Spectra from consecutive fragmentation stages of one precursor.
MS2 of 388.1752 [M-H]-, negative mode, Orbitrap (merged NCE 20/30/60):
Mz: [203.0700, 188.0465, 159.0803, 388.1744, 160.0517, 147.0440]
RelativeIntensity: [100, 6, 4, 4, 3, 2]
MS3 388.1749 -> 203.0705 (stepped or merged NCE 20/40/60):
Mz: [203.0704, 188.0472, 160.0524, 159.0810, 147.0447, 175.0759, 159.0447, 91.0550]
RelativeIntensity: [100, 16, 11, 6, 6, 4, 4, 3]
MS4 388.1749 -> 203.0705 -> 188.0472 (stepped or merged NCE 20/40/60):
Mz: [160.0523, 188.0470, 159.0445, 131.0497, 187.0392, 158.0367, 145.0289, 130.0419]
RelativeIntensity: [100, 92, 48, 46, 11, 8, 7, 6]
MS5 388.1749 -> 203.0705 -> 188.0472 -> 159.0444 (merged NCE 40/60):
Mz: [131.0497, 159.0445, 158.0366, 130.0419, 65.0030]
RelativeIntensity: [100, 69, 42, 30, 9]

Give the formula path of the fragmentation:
C21H26NO6- -(C9H15NO3)-> C12H11O3- -(CH3)-> C11H8O3- -(CHO)-> C10H7O2-
What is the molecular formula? C21H27NO6
Based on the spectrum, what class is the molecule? Organic acids and derivatives / Carboxylic acids and derivatives
Compound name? EiM07-16861
Structure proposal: CCc1cc(=O)oc2c(C)c(OC(C)C(=O)NC(CC(C)C)C(=O)O)ccc12
